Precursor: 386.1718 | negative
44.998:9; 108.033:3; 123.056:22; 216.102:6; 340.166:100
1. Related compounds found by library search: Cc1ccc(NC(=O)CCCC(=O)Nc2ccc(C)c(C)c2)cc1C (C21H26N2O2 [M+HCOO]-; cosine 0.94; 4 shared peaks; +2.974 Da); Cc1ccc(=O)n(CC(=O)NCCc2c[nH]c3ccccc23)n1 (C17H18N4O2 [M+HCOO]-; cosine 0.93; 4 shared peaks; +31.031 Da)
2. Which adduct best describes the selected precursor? [M+HCOO]-
3. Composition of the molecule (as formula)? C19H23N3O3
4. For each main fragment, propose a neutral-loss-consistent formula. 340.166 C19H22N3O3-, 216.102 C13H14NO2-, 123.056 C6H7N2O-
5. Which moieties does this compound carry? methoxy; urea; benzene ring; pyridine
6. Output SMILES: COc1ccc(NC(=O)NC(CC2CCOC2)c2ccccc2)cn1
7. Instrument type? Orbitrap ID-X
8. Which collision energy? NCE 15%
